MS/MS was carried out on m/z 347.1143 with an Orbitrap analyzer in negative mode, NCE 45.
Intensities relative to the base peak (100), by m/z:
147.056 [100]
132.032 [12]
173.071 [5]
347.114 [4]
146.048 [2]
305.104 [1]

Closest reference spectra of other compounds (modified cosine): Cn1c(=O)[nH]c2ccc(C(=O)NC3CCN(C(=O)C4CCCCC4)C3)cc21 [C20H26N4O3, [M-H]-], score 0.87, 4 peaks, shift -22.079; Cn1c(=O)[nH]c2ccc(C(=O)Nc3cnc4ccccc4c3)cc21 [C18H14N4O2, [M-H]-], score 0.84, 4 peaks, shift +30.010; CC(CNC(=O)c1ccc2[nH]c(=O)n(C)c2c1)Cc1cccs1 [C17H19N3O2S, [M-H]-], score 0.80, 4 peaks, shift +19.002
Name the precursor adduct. [M-H]-
Possible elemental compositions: C16H20ClF3N2O (-0.1 ppm), C11H26ClN2O6P (-0.4 ppm), C19H16N4O3 (-1.9 ppm); 45 CHNOPSFCl formulas within 5 ppm
Provide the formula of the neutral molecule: C19H16N4O3
Assigned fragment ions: 173.071 C10H9N2O-, 147.056 C8H7N2O-, 132.032 C7H4N2O-
Deduced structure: Cc1ccc(NC(=O)c2ccc3[nH]c(=O)n(C)c3c2)cc1-c1ncco1
